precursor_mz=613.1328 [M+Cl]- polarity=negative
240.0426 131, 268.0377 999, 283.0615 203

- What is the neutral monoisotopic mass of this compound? 578.1636
- Formula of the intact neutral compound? C27H30O14
- double_bond_equivalents: 13
- Compound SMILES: COc1cc2c(=O)c(-c3ccc(O)cc3)coc2cc1OC1OC(COC2OCC(O)C(O)C2O)C(O)C(O)C1O
- Compound: 6''-O-xylosyl-glycitin
- MS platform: Orbitrap ID-X
- Energy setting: NCE 60%
